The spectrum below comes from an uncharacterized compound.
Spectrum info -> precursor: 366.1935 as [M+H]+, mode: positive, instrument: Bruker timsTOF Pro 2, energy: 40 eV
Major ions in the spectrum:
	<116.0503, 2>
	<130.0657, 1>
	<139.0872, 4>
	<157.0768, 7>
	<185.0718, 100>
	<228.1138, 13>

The [M+H]+ assignment implies a neutral mass of 366.1935 - 1.0073 = 365.1862 Da.
Formula: C20H23N5O2, +2.9 ppm, RDBE 12 (one of 39 candidates at 10 ppm).
Assigned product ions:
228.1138 C13H14N3O+, loss of C7H10N2O
185.0718 C11H9N2O+, loss of C9H15N3O
157.0768 C10H9N2+, loss of C10H15N3O2
139.0872 C7H11N2O+, loss of C13H13N3O
Solution: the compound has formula C20H23N5O2 and SMILES Cc1n[nH]c(C)c1C1COCCN1C(=O)c1ccc(-n2nccc2C)cc1.
